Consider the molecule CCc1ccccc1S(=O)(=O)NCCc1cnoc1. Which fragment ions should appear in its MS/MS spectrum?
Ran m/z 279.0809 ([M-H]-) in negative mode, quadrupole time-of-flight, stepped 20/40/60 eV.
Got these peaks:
78.9734, 80 / 79.9810, 31 / 184.0441, 999 / 251.0859, 92 / 279.0809, 26
Ion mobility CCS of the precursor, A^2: 160.8
